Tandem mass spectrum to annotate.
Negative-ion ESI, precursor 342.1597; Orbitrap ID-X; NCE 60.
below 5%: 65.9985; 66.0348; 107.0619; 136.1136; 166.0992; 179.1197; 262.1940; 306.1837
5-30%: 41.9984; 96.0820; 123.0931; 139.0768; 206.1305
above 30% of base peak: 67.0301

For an [M+Cl]- ion, the uncharged species has mass 342.1597 - 34.9694 = 307.1903 Da.
Filtering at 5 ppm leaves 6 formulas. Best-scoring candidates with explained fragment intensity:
C9H25N9OS +0.1 ppm, 95%
C13H26FN3O4 -1.4 ppm, 12%
C16H25N3O3 +2.3 ppm, 100%
C14H27F2N3S +3.0 ppm, 84%
C14H30NO4P -3.1 ppm, 10%
In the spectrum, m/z 262.1940 is attributed to C15H24N3O- from C16H25N3O3, which C9H25N9OS cannot reproduce.
Top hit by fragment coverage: C16H25N3O3 [+2.3 ppm, RDBE 6]
Reading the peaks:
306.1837 C16H24N3O3-, loss of hydrogen chloride (ClH)
206.1305 C11H16N3O-, loss of C5H9ClO2
166.0992 C8H12N3O-, loss of C8H13ClO2
139.0768 C8H11O2-, loss of C8H14ClN3O
123.0931 C7H11N2-, loss of C9H14ClNO3
96.0820 C6H10N-, loss of C10H15ClN2O3
67.0301 C3H3N2-, loss of C13H22ClNO3
41.9984 CNO-, loss of C15H25ClN2O2; cyanate
Matched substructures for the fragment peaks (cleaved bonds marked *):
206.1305 *n1cc(C(=O)NC2(*)CCCCCC2)cn1
166.0992 *NC(=O)c1cnn(C(C)(C)C)c1
139.0768 *C1(C(=O)O)CCCCCC1
123.0931 *c1cnn(C(C)(C)C)c1
Conclusion: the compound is CC(C)(C)n1cc(C(=O)NC2(C(=O)O)CCCCCC2)cn1, formula C16H25N3O3.
